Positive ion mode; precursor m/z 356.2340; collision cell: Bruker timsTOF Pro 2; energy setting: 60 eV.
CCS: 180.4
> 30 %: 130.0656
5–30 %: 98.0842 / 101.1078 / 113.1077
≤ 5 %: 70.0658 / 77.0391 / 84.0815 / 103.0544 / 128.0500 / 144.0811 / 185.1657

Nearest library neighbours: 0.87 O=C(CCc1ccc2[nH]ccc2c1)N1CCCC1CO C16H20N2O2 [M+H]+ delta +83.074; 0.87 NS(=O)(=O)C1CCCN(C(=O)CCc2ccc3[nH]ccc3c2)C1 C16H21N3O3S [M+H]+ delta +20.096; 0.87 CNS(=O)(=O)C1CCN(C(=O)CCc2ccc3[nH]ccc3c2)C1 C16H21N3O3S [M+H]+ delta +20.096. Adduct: [M+H]+. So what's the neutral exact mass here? 355.2260. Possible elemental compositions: C21H29N3O2 (+2.1 ppm), C18H30F5N (-8.8 ppm), C26H29N (-9.2 ppm), C11H33N9S2 (-9.3 ppm); 31 CHNOPSFCl formulas within 10 ppm. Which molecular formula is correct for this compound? C21H29N3O2. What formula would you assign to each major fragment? 144.0811 C10H10N+; 130.0656 C9H8N+; 113.1077 C6H13N2+; 101.1078 C5H13N2+; 98.0842 C5H10N2+. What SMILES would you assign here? N1(C2CCOCC2)CCN(C(=O)CCc2ccc3[nH]ccc3c2)C(C)C1. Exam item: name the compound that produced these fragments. 3-(1H-indol-5-yl)-1-[(2R)-2-methyl-4-(oxan-4-yl)piperazin-1-yl]propan-1-one.
